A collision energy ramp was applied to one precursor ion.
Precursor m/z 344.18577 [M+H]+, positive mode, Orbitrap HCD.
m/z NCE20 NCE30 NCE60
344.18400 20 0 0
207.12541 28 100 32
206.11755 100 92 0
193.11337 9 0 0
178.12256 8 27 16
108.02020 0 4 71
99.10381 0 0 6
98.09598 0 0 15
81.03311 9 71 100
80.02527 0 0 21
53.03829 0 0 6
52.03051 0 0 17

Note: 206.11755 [C12H16NO2+] is the top peak at low CE, replaced by 81.03311 [C5H5O+] once the energy is high.
{"fragments": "207.12541 C12H17NO2+, 206.11755 C12H16NO2+, 178.12256 C11H16NO+, 108.02020 C6H4O2+, 98.09598 C6H12N+, 81.03311 C5H5O+, 80.02527 C5H4O+, 52.03051 C4H4+", "formula": "C20H25NO4", "smiles": "CCOc1ccc(OCc2ccc(C(=O)N3CCC(C)CC3)o2)cc1"}
